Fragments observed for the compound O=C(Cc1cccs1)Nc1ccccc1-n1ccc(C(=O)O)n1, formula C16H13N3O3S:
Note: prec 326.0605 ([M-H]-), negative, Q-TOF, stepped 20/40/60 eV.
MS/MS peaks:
282.071 12 C15H12N3OS-
184.052 3 C10H6N3O-
164.018 3
158.073 92 C9H8N3-
133.041 3
122.991 4 C6H3OS-
117.046 100
107.062 3
Ion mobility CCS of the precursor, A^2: 175.6
